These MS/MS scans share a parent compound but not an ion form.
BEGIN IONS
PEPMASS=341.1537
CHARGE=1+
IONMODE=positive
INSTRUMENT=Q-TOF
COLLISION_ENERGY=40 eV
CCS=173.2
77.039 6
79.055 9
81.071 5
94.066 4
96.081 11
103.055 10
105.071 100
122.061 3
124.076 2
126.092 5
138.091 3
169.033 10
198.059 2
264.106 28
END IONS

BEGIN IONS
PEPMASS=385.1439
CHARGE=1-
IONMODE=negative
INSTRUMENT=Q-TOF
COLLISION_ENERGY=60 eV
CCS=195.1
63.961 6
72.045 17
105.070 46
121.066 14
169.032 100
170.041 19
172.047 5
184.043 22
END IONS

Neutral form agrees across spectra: 340.1464 from 341.1537 as [M+H]+, 340.1457 from 385.1439 as [M+HCOO]-.
{"formula": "C16H24N2O4S", "fragments": "from the [M+H]+ precursor, 264.106 C14H18NO2S+, 169.033 C8H9O2S+, 105.071 C8H9+, 103.055 C8H7+, 96.081 C6H10N+", "smiles": "c1ccc(S(=O)(=O)N2CCCC(O)(CC(=O)NC)C2)c(CC)c1"}
